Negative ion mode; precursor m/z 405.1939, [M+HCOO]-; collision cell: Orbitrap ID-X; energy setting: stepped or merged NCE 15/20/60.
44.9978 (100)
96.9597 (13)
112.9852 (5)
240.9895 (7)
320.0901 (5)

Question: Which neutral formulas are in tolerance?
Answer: C19H33FOS2 (0.0 ppm), C19H25FN4O2 (-1.3 ppm), C12H30F2N6S2 (+4.3 ppm); 26 CHNOPSFCl formulas within 5 ppm
Question: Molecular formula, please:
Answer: C19H25FN4O2
Question: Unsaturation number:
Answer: 9
Question: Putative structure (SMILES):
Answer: C1CCC(CNC(=O)C(C)C)CN1Cc1nc(-c2ccc(F)cc2)no1
